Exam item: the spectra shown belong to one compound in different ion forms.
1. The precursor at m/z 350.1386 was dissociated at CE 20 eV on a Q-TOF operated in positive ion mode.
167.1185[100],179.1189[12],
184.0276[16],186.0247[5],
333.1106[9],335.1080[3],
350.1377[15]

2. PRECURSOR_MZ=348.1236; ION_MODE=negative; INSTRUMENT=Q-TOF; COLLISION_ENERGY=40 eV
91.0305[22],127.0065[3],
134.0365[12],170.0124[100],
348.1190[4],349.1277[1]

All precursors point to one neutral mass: 349.1313 from 350.1386 as [M+H]+, 349.1309 from 348.1236 as [M-H]-.
What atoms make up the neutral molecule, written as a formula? C16H20ClN5O2
Formula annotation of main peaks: from the [M-H]- precursor, 170.0124 C6H5ClN3O-, 134.0365 C6H4N3O-, 91.0305 C5H3N2-
Deduced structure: CCn1nccc1C1OCCC1CNc1ncc(C(N)=O)cc1Cl
